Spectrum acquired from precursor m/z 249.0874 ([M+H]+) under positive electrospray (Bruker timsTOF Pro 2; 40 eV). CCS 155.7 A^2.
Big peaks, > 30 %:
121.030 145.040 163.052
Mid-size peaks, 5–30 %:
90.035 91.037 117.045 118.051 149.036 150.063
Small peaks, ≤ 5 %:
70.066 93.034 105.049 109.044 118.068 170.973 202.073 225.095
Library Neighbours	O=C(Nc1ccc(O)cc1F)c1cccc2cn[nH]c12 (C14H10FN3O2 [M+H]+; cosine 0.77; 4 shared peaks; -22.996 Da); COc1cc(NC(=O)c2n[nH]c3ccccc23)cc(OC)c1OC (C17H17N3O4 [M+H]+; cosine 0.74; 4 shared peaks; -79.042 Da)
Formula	C12H12N2O4
Fragments	163.052 C8H7N2O2+; 145.040 C8H5N2O+; 121.030 C7H5O2+; 117.045 C7H5N2+
Smiles	COCCc1nc(-c2ccc(C(=O)O)cc2)no1
